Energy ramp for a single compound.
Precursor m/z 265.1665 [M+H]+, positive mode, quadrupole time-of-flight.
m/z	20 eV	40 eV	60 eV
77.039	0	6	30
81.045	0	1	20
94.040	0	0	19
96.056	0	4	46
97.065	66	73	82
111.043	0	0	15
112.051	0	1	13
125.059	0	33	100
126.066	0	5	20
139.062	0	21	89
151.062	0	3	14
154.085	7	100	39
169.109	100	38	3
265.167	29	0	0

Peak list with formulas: 169.109 C7H13N4O+, 151.062 C6H7N4O+, 97.065 C6H9O+, 96.056 C4H6N3+, 94.040 C4H4N3+, 81.045 C4H5N2+, 77.039 C6H5+
Elemental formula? C13H20N4O2
In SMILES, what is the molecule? COc1ncnc(N(C)C)c1NC(=O)C1CC1(C)C
